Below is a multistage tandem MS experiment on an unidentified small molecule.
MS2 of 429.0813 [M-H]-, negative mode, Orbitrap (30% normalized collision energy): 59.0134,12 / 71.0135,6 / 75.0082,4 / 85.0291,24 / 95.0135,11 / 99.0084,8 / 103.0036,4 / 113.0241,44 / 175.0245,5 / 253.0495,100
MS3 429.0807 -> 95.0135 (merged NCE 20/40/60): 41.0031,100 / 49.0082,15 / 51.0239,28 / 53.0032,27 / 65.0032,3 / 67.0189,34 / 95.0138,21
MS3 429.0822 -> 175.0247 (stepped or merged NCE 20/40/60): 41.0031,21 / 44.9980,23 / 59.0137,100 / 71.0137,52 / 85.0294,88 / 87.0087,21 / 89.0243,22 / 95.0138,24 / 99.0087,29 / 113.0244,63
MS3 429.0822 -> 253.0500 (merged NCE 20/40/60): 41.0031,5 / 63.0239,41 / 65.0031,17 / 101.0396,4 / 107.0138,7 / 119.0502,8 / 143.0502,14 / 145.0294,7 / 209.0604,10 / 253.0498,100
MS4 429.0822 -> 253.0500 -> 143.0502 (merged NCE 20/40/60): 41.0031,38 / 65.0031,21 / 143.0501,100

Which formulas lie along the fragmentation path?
C21H17O10- -(C16H14O8)-> C5H3O2-
C21H17O10- -(C15H10O4)-> C6H7O6-
C21H17O10- -(C6H8O6)-> C15H9O4-
{"formula": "C21H18O10", "class": "Phenylpropanoids and polyketides > Flavonoids > Flavonoid glycosides", "smiles": "O=C(O)C1OC(Oc2cc(O)c3c(=O)cc(-c4ccccc4)oc3c2)C(O)C(O)C1O", "name": "Chrysin 7-glucuronide"}
